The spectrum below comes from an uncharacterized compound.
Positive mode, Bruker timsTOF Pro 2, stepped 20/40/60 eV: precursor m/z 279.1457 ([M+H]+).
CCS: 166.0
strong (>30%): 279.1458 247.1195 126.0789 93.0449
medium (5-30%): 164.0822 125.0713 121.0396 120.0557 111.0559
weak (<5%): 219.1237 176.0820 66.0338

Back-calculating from [M+H]+, 279.1457 - 1.0073 yields a neutral mass of 278.1384 Da.
Mass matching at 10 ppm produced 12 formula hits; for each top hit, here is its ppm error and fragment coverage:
C13H18N4O3 +1.9 ppm, 100%
C10H19FN4O4 -2.2 ppm, 36%
C13H26O2S2 +3.6 ppm, 35%
C11H23N2O4P -4.0 ppm, 36%
C8H19ClN8O +5.0 ppm, 71%
The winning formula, C13H18N4O3, shows a +1.9 ppm deviation and RDBE 7.
Fragment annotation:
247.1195 C12H15N4O2+, loss of methanol (CH4O)
164.0822 C8H10N3O+, loss of C5H9NO2
126.0789 C6H10N2O+, loss of C7H9N2O2
125.0713 C6H9N2O+, loss of C7H10N2O2
121.0396 C6H5N2O+, loss of C7H14N2O2
120.0557 C6H6N3+, loss of C7H13NO3
93.0449 C5H5N2+, loss of C8H14N2O3
Substructure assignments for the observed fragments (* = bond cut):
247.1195 *CCN1CCN(C(=O)c2cnc(C)cn2)CC1=O
126.0789 *CCN1CCN(*)CC1=O
125.0713 *CCN1CCN(*)CC1=O
121.0396 *C(=O)c1cnc(C)cn1
Conclusion: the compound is C1CN(CCOC)C(=O)CN1C(=O)c1cnc(C)cn1, formula C13H18N4O3.
